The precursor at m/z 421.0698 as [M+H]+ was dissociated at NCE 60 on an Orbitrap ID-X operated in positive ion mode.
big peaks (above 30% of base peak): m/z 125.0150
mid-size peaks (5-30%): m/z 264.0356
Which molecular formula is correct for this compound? C19H15ClF2N4OS
Assigned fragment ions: 264.0356 C12H11ClN3S+; 125.0150 C7H6Cl+
Structure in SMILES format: O=C(CSc1cc(NCc2ccc(Cl)cc2)ncn1)Nc1cc(F)ccc1F
